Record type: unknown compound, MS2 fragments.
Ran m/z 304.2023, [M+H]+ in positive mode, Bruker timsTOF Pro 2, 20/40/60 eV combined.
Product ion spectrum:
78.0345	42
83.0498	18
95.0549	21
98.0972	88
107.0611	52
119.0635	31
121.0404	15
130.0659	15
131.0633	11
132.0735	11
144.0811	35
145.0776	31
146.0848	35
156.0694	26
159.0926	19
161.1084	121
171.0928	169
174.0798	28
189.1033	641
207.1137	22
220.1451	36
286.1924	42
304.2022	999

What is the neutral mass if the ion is [M+H]+? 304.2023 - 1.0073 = 303.1950 Da.
Candidates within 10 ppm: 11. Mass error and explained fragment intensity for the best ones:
C17H25N3O2 +1.1 ppm, 93%
C12H26ClN7 +4.0 ppm, 52%
C10H22FN9O +6.2 ppm, 80%
Best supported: C17H25N3O2, mass error +1.1 ppm, RDBE 7.
Product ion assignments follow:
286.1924 C17H24N3O+, loss of water (H2O)
220.1451 C12H18N3O+, loss of C5H8O
189.1033 C11H13N2O+, loss of C6H13NO
171.0928 C11H11N2+, loss of C6H15NO2
161.1084 C10H13N2+, loss of C7H13NO2
144.0811 C10H10N+, loss of C7H16N2O2
107.0611 C6H7N2+, loss of C11H19NO2
98.0972 C6H12N+, loss of C11H14N2O2
78.0345 C5H4N+, loss of C12H22N2O2
Portions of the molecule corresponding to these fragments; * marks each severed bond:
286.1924 *CC1(CN(C)C(=O)C2CN(c3ccccn3)CC2C)CC1
220.1451 *N(C)C(=O)C1CN(c2ccccn2)CC1C
189.1033 *C(=O)C1CN(c2ccccn2)CC1C
161.1084 *C1CN(c2ccccn2)CC1C
Conclusion: (3S,4S)-N-{[1-(hydroxymethyl)cyclopropyl]methyl}-N,4-dimethyl-1-(pyridin-2-yl)pyrrolidine-3-carboxamide, C17H25N3O2, CC1CN(c2ccccn2)CC1C(=O)N(C)CC1(CO)CC1.
